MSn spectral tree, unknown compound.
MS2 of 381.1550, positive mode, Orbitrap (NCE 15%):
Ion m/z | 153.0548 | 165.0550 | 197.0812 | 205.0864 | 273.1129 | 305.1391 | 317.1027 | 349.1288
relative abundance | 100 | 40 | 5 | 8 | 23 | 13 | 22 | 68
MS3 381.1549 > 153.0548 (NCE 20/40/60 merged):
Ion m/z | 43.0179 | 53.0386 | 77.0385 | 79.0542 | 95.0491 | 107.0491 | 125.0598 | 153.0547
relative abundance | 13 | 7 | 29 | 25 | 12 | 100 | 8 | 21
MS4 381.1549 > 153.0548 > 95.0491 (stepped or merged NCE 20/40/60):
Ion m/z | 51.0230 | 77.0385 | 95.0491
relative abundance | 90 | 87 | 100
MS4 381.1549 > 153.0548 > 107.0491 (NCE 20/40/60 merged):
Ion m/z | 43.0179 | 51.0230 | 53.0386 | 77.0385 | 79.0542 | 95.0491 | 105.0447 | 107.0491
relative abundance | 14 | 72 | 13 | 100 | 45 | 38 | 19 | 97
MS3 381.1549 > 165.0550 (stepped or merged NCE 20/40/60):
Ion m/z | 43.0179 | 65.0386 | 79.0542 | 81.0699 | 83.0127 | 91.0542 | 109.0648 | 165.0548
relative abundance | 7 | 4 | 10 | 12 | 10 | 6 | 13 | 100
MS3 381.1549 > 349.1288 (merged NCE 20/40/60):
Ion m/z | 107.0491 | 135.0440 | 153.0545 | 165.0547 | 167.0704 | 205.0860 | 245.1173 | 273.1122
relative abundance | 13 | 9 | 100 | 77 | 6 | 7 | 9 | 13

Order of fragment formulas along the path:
C19H25O8+ -(C11H16O5)-> C8H9O3+ -(C2H2O2)-> C6H7O+
C19H25O8+ -(C11H16O5)-> C8H9O3+ -(CH2O2)-> C7H7O+
C19H25O8+ -(C10H16O5)-> C9H9O3+
C19H25O8+ -(CH4O)-> C18H21O7+
1. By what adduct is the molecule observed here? [M+H]+
2. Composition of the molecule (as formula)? C19H24O8
3. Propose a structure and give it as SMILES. COC(=O)c1c(C)cc(OC2=C(C)C(=O)C(O)C(C)(OC)C2O)c(C)c1O
